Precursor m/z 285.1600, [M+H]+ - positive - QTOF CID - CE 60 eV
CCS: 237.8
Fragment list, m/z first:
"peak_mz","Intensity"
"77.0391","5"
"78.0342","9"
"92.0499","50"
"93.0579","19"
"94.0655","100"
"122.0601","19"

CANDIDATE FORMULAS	C17H20N2O2 (+0.9 ppm), C11H26Cl2N4 (-2.6 ppm), C7H21FN8OS (-5.6 ppm), C16H25ClO2 (-5.6 ppm), C10H25N2O5P (+9.2 ppm); 24 CHNOPSFCl formulas within 10 ppm
FORMULA	C17H20N2O2
GROUPS	amide; benzene ring; pyridine
SMILES	Cc1ccc(OCC(=O)Nc2c(C)cc(C)cc2C)nc1
